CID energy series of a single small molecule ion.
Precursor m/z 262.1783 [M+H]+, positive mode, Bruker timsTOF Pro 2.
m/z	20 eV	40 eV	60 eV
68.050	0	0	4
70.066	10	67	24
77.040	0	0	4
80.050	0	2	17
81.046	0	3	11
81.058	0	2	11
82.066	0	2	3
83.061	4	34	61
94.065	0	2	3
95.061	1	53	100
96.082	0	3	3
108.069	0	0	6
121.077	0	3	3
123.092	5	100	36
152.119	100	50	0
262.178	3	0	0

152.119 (C8H14N3+) rules the low-energy spectrum, and 95.061 (C5H7N2+) rules the high-energy one.
{"fragments": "152.119 C8H14N3+; 123.092 C7H11N2+; 95.061 C5H7N2+; 83.061 C4H7N2+; 81.046 C4H5N2+; 80.050 C5H6N+; 70.066 C4H8N+", "formula": "C12H19N7", "smiles": "C1CC1n1nnnc1CNC(C)Cn1cc(C)cn1"}
